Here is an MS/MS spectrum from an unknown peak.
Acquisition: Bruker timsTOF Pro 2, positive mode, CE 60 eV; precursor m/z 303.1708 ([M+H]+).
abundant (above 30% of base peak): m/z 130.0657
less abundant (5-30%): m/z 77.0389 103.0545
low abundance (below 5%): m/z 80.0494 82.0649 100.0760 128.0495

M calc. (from [M+H]+): 303.1708 - 1.0073 = 302.1635 Da
21 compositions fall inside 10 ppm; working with C17H22N2O3 (+1.6 ppm; RDBE 8).
Interpreting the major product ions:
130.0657 C9H8N+, loss of C8H15NO3
82.0649 C5H8N+, loss of C12H15NO3
77.0389 C6H5+, loss of C11H18N2O3; phenyl
Fragment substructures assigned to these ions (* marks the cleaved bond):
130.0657 *Cc1ccc2[nH]ccc2c1
Result: 1-[(2S,4R)-2-(hydroxymethyl)-4-methoxypyrrolidin-1-yl]-3-(1H-indol-5-yl)propan-1-one | C17H22N2O3 | COC1CC(CO)N(C(=O)CCc2ccc3[nH]ccc3c2)C1
